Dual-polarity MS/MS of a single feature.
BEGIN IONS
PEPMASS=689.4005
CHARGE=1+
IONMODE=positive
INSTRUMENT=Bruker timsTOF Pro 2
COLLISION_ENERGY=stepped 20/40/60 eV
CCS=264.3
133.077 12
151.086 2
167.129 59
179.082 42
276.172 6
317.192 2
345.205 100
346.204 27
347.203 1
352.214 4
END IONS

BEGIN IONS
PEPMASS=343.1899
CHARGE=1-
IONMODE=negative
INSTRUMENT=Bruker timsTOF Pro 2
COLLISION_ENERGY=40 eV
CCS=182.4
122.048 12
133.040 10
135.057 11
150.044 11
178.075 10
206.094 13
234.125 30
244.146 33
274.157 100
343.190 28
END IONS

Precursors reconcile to 344.1966 from 689.4005 as [2M+H]+, 344.1972 from 343.1899 as [M-H]-.
{"formula": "C17H24N6O2", "fragments": "from the [M-H]- precursor, 274.157 C15H20N3O2-, 244.146 C14H18N3O-, 234.125 C12H16N3O2-, 206.094 C10H12N3O2-, 135.057 C7H7N2O-", "smiles": "C1C(Cn2ccnn2)CCCN1C(=O)c1c[nH]nc1C1CCOCC1"}
